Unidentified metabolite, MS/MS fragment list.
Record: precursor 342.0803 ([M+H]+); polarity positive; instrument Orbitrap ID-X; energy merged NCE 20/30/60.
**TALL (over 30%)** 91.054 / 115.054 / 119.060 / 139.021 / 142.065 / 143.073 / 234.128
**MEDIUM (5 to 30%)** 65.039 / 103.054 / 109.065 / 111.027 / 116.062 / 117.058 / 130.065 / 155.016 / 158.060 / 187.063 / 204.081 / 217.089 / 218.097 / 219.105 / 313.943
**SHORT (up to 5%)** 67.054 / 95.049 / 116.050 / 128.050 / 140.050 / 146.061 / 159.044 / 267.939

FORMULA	C18H15NO4S
SMILES	C1(C)(C#C)OC(=O)N(S(=O)(=O)c2ccc(C)cc2)c2ccccc21
